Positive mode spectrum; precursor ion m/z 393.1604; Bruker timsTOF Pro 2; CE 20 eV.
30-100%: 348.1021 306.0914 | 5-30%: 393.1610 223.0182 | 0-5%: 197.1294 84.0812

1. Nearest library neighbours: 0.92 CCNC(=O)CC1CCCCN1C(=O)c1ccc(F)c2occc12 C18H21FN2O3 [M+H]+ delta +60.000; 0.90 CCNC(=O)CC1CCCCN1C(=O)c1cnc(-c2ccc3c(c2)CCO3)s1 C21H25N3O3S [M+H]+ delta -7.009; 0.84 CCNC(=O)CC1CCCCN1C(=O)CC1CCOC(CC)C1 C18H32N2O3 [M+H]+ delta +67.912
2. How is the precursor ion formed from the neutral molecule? [M+H]+
3. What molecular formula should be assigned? C18H24N4O4S
4. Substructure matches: amide; sulfone; pyridine; piperidine; imidazole
5. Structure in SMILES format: CCNC(=O)CC1CCCCN1C(=O)c1nc(S(C)(=O)=O)n2ccccc12
